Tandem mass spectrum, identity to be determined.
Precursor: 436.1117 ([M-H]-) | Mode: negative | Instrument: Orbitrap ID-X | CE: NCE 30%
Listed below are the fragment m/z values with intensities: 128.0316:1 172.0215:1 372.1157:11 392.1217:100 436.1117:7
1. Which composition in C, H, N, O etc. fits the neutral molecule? C22H22ClF2NO4
2. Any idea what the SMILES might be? CC1(C)CCC(C)(C)c2c1cc(C(=O)Nc1cc(F)c(C(=O)O)c(F)c1)c(O)c2Cl
